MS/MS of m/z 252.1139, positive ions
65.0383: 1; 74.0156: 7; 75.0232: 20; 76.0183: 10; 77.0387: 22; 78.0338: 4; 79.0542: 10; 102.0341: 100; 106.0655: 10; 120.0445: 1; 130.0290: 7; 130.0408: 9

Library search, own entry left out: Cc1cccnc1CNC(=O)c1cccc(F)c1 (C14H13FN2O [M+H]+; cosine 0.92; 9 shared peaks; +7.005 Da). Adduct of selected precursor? [M+H]+. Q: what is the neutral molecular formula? C15H13N3O. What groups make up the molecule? amide; nitrile; benzene ring; pyridine. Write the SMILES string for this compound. Cc1cccnc1CNC(=O)c1cccc(C#N)c1. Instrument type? Bruker timsTOF Pro 2. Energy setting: 60 eV. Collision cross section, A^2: 163.0.
